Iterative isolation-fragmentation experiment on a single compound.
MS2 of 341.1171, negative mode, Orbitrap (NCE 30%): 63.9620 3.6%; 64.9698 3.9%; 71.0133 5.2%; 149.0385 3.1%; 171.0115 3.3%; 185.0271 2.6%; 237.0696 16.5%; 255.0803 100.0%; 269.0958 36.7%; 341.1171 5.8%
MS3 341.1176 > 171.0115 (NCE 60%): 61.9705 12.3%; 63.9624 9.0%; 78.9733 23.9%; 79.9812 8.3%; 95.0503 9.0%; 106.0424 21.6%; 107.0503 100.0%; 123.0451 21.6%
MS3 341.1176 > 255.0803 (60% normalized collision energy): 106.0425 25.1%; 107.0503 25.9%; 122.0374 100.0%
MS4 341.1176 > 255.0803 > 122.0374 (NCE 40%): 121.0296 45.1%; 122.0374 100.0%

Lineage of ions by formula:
C15H21N2O5S- -(C8H14N2O2)-> C7H7O3S-
C15H21N2O5S- -(C4H6O2)-> C11H15N2O3S-
Adduct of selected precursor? [M-H]-. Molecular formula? C15H22N2O5S. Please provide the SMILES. COc1ccc(C)cc1S(=O)(=O)N1CCN(CCC(=O)O)CC1.
